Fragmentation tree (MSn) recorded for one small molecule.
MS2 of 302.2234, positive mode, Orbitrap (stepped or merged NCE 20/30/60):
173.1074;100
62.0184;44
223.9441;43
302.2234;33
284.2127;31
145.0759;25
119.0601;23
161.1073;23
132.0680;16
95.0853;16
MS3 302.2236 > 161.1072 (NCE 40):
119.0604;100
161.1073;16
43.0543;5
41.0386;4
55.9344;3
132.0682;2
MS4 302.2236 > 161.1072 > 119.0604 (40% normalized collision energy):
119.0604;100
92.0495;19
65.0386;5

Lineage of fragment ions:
C18H28N3O+ -(C8H15NO)-> C10H13N2+ -(C3H6)-> C7H7N2+
ADDUCT	[M+H]+
FORMULA	C18H27N3O
SMILES	CCCn1c(CNCC2(O)CCCCC2)nc2ccccc21
